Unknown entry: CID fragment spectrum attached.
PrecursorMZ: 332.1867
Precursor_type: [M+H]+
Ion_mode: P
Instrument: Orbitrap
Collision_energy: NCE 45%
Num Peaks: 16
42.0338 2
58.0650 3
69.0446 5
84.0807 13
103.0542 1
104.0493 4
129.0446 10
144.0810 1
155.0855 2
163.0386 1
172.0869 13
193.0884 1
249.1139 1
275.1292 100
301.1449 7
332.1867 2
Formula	C20H21N5
Smiles	n1nc(-c2ccccc2)c(-c2ccccc2)nc1N1CCN(C)CC1
